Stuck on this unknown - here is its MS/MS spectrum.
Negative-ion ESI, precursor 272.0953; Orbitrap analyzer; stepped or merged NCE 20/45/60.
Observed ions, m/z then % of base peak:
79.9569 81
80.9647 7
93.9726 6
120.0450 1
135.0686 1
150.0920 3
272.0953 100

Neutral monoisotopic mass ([M-H]-): 272.0953 + 1.0073 = 273.1026 Da
There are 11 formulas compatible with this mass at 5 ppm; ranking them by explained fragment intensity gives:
C12H19NO4S -3.3 ppm, 100%
C13H12FN5O 0.0 ppm, 6%
C10H13F2N5O2 -4.2 ppm, 6%
Annotation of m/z 79.9569 as O3S- requires C12H19NO4S; C13H12FN5O cannot supply it.
Most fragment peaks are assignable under C12H19NO4S, so it is kept (-3.3 ppm, RDBE 4).
Product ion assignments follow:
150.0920 C9H12NO-, loss of C3H6O3S
93.9726 CH2O3S-, loss of C11H16NO
80.9647 HO3S-, loss of C12H17NO
79.9569 O3S-, loss of C12H18NO; SO3 radical anion
Substructure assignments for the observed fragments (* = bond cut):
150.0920 *N(CC)c1cccc(OC)c1
93.9726 *CS(=O)(=O)O
80.9647 *S(=O)(=O)O
79.9569 *S(=O)(=O)O
We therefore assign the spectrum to CCN(CCCS(=O)(=O)O)c1cccc(OC)c1, a compound of formula C12H19NO4S.
